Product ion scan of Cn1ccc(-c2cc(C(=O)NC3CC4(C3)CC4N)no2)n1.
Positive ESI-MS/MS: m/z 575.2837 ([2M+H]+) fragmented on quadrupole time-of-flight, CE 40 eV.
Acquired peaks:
[288.146,100] (C14H18N5O2+) / [259.119,81] (C13H15N4O2+) / [215.092,56] (C11H11N4O+) / [96.081,39] (C6H10N+) / [241.107,36] (C13H13N4O+) / [233.104,32] (C11H13N4O2+) / [109.042,11]
